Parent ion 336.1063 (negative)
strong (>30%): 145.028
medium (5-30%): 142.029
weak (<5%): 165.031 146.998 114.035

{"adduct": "[M+HCOO]-", "formula": "C13H16F3NO3", "fragments": "145.028 C7H4F3-; 142.029 C9H4NO-; 114.035 C8H4N-", "name": "2-hydroxy-N-{2-hydroxy-1-[2-(trifluoromethyl)phenyl]ethyl}-2-methylpropanamide", "smiles": "CC(C)(O)C(=O)NC(CO)c1ccccc1C(F)(F)F", "instrument": "Bruker timsTOF Pro 2", "collision_energy": "60 eV", "ccs": "168.7"}
